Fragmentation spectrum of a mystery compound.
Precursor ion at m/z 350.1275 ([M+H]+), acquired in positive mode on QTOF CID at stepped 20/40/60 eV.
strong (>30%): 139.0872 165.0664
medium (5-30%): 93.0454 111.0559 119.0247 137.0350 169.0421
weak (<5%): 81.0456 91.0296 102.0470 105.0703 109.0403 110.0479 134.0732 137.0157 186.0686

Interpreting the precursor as [M+H]+ gives M = 350.1275 - 1.0073, i.e. 349.1202 Da.
Elemental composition C17H20ClN3O3 (+2.6 ppm, RDBE 9), picked from 81 formulas within 10 ppm.
Working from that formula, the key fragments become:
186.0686 C9H13ClNO+, loss of C8H8N2O2
169.0421 C9H10ClO+, loss of C8H11N3O2
165.0664 C8H9N2O2+, loss of C9H12ClNO
139.0872 C7H11N2O+, loss of C10H10ClNO2
137.0350 C6H5N2O2+, loss of C11H16ClNO
137.0157 C8H6Cl+, loss of C9H15N3O3
119.0247 C6H3N2O+, loss of C11H18ClNO2
111.0559 C5H7N2O+, loss of C12H14ClNO2
93.0454 C5H5N2+, loss of C12H16ClNO3
Note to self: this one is CCn1cccc(NC(=O)NC(COC)c2ccc(Cl)cc2)c1=O, C17H20ClN3O3.
Stereochemistry: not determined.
